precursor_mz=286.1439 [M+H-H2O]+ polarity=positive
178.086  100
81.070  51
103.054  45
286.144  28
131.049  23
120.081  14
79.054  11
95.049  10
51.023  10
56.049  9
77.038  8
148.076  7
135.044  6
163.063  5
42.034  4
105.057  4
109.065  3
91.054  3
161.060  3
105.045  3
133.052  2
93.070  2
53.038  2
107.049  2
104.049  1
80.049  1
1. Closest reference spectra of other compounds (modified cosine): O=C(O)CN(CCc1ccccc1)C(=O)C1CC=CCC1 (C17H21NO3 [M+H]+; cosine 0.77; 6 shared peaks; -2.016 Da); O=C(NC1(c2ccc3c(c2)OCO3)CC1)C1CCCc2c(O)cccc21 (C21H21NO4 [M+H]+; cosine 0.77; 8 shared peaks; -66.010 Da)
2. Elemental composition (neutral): C17H21NO4
3. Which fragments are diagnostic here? 77.038 = phenyl
4. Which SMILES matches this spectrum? CC(O)(CNC(=O)C1CC=CCC1)c1ccc2c(c1)OCO2
5. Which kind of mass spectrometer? Orbitrap ID-X, MSn scans merged into one pseudo-MS2
6. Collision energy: merged NCE 20/30/40/60
